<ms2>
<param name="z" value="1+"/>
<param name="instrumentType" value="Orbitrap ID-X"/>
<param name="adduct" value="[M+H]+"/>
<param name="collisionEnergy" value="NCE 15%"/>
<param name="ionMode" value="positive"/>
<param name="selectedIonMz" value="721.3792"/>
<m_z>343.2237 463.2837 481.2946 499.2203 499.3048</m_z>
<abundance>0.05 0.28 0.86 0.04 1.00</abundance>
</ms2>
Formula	C38H56O13
Smiles	CC(=O)OC(C)(C)C=CC(=O)C(C)(O)C1C(O)CC2(C)C3CC=C4C(CC(OC5OC(CO)C(O)C(O)C5O)C(=O)C4(C)C)C3(C)C(=O)CC12C
Name	Arvenin I
Main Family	Cucurbitaceae
